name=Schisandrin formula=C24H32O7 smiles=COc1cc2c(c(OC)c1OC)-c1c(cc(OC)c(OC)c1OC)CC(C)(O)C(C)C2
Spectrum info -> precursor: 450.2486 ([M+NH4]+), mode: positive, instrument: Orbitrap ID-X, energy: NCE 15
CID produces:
384.193 : 45
415.212 : 999
433.223 : 52
